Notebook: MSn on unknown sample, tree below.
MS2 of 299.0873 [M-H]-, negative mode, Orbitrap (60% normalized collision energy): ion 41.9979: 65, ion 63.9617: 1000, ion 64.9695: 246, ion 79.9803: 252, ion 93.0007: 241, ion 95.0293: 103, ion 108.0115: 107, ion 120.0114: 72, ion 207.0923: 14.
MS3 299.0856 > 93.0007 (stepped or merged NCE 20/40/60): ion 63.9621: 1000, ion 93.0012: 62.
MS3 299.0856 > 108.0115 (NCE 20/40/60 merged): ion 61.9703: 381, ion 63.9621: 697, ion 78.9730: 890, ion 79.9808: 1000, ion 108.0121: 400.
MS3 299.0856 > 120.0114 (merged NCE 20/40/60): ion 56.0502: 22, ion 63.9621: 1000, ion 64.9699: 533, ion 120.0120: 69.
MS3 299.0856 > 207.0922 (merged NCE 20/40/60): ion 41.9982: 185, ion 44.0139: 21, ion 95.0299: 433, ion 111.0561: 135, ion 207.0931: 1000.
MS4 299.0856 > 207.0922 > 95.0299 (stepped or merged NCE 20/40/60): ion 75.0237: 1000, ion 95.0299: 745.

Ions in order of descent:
C13H16FN2O3S- -(C11H11FN2O)-> C2H5O2S-
C13H16FN2O3S- -(C11H10FNO)-> C2H6NO2S-
Neutral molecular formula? C13H17FN2O3S
What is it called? N-[1-(4-FLUOROBENZOYL)PYRROLIDIN-3-YL]ETHANE-1-SULFONAMIDE
Report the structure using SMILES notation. CCS(=O)(=O)NC1CCN(C(=O)c2ccc(F)cc2)C1
